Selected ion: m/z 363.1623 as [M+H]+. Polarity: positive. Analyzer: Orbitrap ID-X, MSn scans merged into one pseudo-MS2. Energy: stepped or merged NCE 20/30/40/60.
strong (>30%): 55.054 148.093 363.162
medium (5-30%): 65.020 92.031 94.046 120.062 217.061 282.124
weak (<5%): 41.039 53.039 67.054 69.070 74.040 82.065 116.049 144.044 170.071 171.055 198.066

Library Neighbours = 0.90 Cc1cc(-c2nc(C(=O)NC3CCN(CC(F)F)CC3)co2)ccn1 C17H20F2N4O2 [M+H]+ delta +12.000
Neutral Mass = 362.1554
Formula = C18H20F2N4O2
Precursor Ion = C18H21F2N4O2+
Fragments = 148.093 C7H12F2N+; 65.020 C2H3F2+; 55.054 C4H7+
Smiles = O=C(NC1CCN(CC(F)F)CC1)c1cnc(Oc2ccccc2)cn1
